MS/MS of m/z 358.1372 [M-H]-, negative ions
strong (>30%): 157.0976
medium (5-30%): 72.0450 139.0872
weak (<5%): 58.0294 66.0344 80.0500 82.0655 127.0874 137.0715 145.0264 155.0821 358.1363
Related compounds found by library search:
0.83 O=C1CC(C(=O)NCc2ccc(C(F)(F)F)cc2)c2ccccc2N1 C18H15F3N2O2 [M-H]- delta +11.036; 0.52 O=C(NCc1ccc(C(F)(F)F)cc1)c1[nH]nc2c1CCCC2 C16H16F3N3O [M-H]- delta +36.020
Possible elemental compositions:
C9H17F4N9O2 (+1.0 ppm), C16H20F3N3O3 (-3.3 ppm), C11H26N3O8P (-3.6 ppm), C12H25NO11 (+4.8 ppm); 38 CHNOPSFCl formulas within 5 ppm
Give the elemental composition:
C16H20F3N3O3
Fragment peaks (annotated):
157.0976 C7H13N2O2-; 139.0872 C7H11N2O-; 72.0450 C3H6NO-
Double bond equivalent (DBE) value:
7
Output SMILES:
O=C(CC1CN(C(=O)NCc2cccc(C(F)(F)F)c2)CC1O)NC
Instrument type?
Orbitrap ID-X
Energy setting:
NCE 20/30/60 merged
